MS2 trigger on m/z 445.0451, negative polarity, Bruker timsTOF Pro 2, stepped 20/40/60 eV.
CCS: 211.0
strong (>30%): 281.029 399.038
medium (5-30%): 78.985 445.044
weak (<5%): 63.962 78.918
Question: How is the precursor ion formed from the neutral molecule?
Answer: [M+HCOO]-
Question: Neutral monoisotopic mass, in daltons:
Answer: 400.0456
Question: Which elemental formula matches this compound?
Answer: C16H21BrN2O3S
Question: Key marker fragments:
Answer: 78.918 = bromide
Question: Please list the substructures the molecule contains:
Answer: sulfone; urea; benzene ring; aryl bromide
Question: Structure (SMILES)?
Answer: O=S1(=O)CCC(NC(=O)NC(c2ccc(Br)cc2)C2CCC2)C1
